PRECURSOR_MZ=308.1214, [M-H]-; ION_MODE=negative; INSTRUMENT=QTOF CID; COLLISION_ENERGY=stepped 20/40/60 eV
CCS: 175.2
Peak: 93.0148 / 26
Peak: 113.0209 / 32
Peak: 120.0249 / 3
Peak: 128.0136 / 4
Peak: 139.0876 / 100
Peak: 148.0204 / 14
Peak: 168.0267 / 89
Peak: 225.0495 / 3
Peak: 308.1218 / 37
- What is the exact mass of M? 309.1289
- So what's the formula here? C15H17F2N3O2
- What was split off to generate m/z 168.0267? C7H12N2O
- Elucidated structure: C1CC1CN1CN(C(=O)NCc2cc(F)ccc2F)CC1=O
